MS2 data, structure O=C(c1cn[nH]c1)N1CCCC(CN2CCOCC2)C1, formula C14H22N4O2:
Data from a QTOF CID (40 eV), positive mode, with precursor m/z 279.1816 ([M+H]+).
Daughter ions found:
s, >30%: 95.0246 [C4H3N2O+], 98.0970 [C6H12N+] | m, 5-30%: 100.0763 [C5H10NO+], 185.1656 [C10H21N2O+], 192.1139 [C10H14N3O+] | w, <5%: 279.1820 [C14H23N4O2+]
Collision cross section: 162.8
